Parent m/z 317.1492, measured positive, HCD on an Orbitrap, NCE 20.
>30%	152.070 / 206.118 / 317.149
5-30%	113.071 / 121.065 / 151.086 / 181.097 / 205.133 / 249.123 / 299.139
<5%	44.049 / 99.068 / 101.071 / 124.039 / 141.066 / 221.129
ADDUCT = [M+H]+
NEUTRAL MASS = 316.1423
PRECURSOR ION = C17H21N2O4+
FRAGMENTS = 299.139 C17H19N2O3+, 249.123 C13H17N2O3+, 206.118 C12H16NO2+, 205.133 C12H17N2O+, 152.070 C8H10NO2+
NEUTRAL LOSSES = H2O (water) to 299.139
FORMULA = C17H20N2O4
RDBE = 9
GROUPS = amide; benzene ring; furan
SMILES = Cc1ccccc1OCC(=O)NCCCNC(=O)c1ccco1
